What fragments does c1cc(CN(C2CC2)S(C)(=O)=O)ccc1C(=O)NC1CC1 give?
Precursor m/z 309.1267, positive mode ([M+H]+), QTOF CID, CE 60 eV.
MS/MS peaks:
strong (>30%): 89.039 [C7H5+] 116.050 [C8H6N+]
medium (5-30%): 77.039 [C6H5+] 90.046 [C7H6+] 91.054 [C7H7+] 115.055 117.070 127.055 [C10H7+] 129.058 [C9H7N+] 130.066 [C9H8N+] 143.073 [C10H9N+]
weak (<5%): 103.054 [C8H7+]
